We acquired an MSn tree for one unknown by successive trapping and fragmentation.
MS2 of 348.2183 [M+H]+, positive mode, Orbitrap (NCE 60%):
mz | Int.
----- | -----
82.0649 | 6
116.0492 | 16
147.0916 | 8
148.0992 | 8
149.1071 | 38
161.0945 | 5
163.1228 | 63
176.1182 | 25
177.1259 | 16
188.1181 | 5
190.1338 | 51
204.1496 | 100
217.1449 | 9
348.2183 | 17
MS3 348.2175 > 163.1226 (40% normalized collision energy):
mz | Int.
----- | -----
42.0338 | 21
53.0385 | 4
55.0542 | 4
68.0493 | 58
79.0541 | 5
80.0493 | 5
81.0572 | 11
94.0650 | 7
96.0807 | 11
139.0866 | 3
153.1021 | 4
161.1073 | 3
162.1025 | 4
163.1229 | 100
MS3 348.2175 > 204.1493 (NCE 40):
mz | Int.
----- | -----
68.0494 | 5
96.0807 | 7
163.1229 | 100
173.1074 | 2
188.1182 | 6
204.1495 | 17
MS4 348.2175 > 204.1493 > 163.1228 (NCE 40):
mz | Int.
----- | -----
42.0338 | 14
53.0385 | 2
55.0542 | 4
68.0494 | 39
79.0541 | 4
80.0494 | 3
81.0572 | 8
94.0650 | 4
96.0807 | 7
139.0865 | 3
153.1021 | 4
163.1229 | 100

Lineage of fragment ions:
C21H26N5+ -(C9H8N2)-> C12H18N3+ -(C2H3N)-> C10H15N2+
- Candidate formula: C21H25N5
- Suggested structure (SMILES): Cc1nc(C2CC2)nc(N2CCN(Cc3ccc(C#N)cc3)CC2)c1C
